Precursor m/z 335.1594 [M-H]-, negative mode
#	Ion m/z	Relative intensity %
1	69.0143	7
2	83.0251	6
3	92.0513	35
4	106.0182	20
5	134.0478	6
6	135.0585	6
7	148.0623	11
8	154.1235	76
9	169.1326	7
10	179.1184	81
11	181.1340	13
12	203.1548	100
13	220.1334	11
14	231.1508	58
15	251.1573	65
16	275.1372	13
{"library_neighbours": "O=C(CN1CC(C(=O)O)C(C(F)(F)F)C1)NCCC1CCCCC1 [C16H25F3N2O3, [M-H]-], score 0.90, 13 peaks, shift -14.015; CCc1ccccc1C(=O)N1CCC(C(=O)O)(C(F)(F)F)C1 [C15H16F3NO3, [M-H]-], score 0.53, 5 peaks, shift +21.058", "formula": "C15H23F3N2O3", "fragments": "220.1334 C13H18NO2-, 203.1548 C13H19N2-, 181.1340 C10H17N2O-, 179.1184 C10H15N2O-, 154.1235 C9H16NO-", "smiles": "O=C(CN1CC(C(=O)O)C(C(F)(F)F)C1)NCC1CCCCC1", "instrument": "Bruker timsTOF Pro 2", "collision_energy": "40 eV", "ccs": "176.2"}
